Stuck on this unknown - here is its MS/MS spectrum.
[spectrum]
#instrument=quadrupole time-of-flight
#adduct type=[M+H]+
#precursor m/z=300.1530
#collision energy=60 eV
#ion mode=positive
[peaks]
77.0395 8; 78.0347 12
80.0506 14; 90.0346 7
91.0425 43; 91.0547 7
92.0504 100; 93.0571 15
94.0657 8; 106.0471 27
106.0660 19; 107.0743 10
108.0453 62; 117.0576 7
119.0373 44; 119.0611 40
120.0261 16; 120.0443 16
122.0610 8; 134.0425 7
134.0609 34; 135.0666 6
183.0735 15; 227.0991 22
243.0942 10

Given [M+H]+, one obtains M = 300.1530 - 1.0073 = 299.1457 Da.
Mass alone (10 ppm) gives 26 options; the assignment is C14H19F2N3O2, error +4.0 ppm, RDBE 6.
Assigned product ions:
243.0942 C11H13F2N2O2+, loss of C3H7N
227.0991 C11H13F2N2O+, loss of C3H7NO
183.0735 C9H9F2N2+, loss of C5H11NO2
120.0261 C4H4F2NO+, loss of C10H16N2O
119.0373 C4H6FNO2+, loss of C10H14FN2
106.0471 C4H6F2N+, loss of C10H14N2O2
91.0425 C3H6FNO+, loss of C11H14FN2O
Fragment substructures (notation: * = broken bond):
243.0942 *c1ccc(C(=O)N2CCOCC(F)(F)C2)cn1
Hence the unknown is CN(C)Cc1ccc(C(=O)N2CCOCC(F)(F)C2)cn1, corresponding to C14H19F2N3O2.
